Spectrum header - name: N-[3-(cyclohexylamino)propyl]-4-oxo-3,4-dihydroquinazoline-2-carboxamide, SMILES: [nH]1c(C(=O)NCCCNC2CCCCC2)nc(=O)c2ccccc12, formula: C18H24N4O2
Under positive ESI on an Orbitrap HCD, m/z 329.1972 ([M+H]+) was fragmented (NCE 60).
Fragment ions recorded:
# LARGE (above 30% of base peak)
55.0542,163.0501,202.0610
# MEDIUM (5-30%)
56.0495,58.0651,83.0854,101.0708,145.0396,146.0236,147.0552,229.1083,230.0924
# SMALL (below 5%)
172.0505,183.1493
